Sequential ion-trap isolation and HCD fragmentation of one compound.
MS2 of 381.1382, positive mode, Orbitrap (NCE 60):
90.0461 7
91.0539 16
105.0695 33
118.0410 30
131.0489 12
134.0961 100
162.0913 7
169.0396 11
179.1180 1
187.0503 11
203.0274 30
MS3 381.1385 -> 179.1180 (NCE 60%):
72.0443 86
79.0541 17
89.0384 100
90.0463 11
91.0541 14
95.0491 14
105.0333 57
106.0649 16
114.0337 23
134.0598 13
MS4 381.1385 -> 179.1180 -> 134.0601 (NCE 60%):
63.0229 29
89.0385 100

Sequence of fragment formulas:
C20H21N4O2S+ -(C10H6N2OS)-> C10H15N2O+ -(C2H7N)-> C8H8NO+
adduct: [M+H]+
formula: C20H20N4O2S
name: N-{[4-(dimethylcarbamoyl)phenyl]methyl}-5-(phenylamino)-1,3-thiazole-4-carboxamide
smiles: CN(C)C(=O)c1ccc(CNC(=O)c2ncsc2Nc2ccccc2)cc1
